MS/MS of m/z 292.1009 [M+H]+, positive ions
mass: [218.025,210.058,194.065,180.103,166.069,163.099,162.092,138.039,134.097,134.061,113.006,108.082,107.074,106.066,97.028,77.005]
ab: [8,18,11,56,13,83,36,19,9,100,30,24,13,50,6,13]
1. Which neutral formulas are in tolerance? C7H19ClFN5O2S (+1.4 ppm), C15H17NO3S (+2.4 ppm), C11H16F2N3O2P (-4.1 ppm), C7H13F4N5O3 (-6.3 ppm), C9H20Cl2FN3O2 (+6.7 ppm); 29 CHNOPSFCl formulas within 10 ppm
2. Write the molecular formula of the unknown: C15H17NO3S
3. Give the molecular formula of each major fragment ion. 163.099 C10H13NO+; 134.061 C8H8NO+; 106.066 C7H8N+
4. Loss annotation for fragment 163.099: C5H5O2S
5. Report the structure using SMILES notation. Cc1ccccc1NC(=O)C(C)S(=O)c1ccoc1C
6. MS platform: Bruker timsTOF Pro 2
7. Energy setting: 20 eV
8. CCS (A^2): 161.5
